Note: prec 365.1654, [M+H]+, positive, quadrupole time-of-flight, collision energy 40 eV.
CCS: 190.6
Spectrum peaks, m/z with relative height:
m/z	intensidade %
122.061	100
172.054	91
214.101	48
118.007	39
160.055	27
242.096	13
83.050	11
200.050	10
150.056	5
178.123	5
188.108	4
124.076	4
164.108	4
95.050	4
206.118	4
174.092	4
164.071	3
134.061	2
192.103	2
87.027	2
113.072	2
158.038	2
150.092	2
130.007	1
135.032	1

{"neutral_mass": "364.1569", "formula": "C17H24N4O3S", "precursor_ion": "C17H25N4O3S+", "smiles": "n1(CCC)c(O)nnc1SC(C(=O)Nc1ccc(OC)cc1)C(C)C"}
